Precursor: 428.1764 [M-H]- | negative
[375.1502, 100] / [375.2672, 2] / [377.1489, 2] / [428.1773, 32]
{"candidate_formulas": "C21H27N5O3S (+0.5 ppm), C16H34Cl2N5O2P (+2.2 ppm), C21H32FNO3S2 (+6.8 ppm), C16H33ClN3O6P (+9.6 ppm), C21H27ClF3N3O (+9.8 ppm); 132 CHNOPSFCl formulas within 10 ppm", "formula": "C21H27N5O3S", "smiles": "Cc1cc(NC(=O)c2ccc(S(=O)(=O)N(C)C3CCCCC3)cc2)n(CCC#N)n1", "instrument": "Bruker timsTOF Pro 2", "collision_energy": "20 eV", "ccs": "211.9"}
